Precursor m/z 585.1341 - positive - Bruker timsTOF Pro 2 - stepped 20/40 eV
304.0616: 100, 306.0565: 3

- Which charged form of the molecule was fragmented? [2M+Na]+
- Provide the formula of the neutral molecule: C13H15NO4S
